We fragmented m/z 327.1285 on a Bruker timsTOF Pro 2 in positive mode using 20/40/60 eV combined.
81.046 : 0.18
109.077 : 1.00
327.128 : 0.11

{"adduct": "[M+H]+", "formula": "C17H18N4OS", "precursor_ion": "C17H19N4OS+", "name": "2-{[(1-ethyl-1H-imidazol-2-yl)methyl]sulfanyl}-5-methyl-6-phenyl-1,4-dihydropyrimidin-4-one", "smiles": "CCn1ccnc1CSc1nc(=O)c(C)c(-c2ccccc2)[nH]1"}
